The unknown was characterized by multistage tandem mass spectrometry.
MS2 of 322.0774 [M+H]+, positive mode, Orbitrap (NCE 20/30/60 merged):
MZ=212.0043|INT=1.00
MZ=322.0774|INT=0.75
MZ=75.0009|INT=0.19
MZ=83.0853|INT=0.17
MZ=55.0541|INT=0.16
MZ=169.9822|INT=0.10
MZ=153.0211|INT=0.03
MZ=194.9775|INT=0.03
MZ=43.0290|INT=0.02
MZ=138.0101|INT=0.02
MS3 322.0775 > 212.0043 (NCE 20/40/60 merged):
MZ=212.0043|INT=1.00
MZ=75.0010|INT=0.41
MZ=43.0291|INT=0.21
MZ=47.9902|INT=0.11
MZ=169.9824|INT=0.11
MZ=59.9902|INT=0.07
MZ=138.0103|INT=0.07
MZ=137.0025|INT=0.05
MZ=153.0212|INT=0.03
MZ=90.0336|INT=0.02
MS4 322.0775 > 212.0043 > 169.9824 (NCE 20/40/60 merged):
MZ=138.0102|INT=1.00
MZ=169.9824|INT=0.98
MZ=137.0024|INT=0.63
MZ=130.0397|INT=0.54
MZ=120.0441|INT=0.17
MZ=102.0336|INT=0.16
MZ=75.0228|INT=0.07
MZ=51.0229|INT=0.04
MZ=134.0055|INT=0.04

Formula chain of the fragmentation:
C15H17ClN3OS+ -(C7H10O)-> C8H7ClN3S+ -(CH2N2)-> C7H5ClNS+
What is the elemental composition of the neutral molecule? C15H16ClN3OS. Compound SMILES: O=C(Nc1nnc(-c2ccccc2Cl)s1)C1CCCCC1.
